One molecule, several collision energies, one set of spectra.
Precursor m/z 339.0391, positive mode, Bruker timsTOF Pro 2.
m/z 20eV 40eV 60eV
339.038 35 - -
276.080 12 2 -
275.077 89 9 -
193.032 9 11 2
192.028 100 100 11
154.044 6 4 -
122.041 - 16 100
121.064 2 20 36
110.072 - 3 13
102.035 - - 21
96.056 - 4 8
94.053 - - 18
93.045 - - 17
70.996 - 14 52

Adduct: [M+H]+
Formula: C13H11FN4O2S2
Smiles: Cn1ncnc1S(=O)(=O)Cc1csc(-c2ccccc2F)n1
Name: 5-{[2-(2-fluorophenyl)-1,3-thiazol-4-yl]methanesulfonyl}-1-methyl-1H-1,2,4-triazole
